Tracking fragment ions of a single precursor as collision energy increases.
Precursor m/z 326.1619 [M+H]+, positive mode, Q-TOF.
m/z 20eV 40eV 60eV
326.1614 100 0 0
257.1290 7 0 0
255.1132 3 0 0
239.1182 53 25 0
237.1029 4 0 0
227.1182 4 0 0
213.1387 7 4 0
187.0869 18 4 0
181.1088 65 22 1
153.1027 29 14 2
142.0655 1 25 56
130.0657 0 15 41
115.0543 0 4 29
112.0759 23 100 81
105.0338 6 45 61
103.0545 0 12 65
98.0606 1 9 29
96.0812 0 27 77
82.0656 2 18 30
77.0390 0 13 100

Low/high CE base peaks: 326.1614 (C17H20N5O2+) / 77.0390 (C6H5+).
formula: C17H19N5O2
smiles: OC1(Cn2ccnn2)CCN(Cc2cc(-c3ccccc3)on2)C1
